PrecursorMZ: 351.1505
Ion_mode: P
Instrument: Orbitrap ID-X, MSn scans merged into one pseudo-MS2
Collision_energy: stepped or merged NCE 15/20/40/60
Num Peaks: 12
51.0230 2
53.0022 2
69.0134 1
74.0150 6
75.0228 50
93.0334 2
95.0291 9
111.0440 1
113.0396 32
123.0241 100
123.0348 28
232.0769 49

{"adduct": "[M+H]+", "formula": "C21H19FN2O2", "smiles": "O=C(NCC(c1ccco1)N1CCc2ccccc21)c1cccc(F)c1"}
